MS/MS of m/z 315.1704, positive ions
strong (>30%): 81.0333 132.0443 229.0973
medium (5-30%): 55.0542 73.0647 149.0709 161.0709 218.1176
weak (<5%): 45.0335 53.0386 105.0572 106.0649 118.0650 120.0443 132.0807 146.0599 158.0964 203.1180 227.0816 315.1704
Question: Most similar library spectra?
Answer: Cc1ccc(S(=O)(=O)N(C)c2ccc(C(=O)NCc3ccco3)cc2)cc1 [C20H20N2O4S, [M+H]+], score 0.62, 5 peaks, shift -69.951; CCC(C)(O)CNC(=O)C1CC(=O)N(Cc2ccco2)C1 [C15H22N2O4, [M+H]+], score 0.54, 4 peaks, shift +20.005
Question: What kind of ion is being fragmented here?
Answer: [M+H]+
Question: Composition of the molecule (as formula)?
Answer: C18H22N2O3
Question: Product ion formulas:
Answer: 229.0973 C13H13N2O2+, 132.0443 C8H6NO+, 81.0333 C5H5O+
Question: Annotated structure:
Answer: COC1CCN(c2ccc(C(=O)NCc3ccco3)cc2)CC1
Question: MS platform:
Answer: Orbitrap ID-X
Question: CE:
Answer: NCE 60
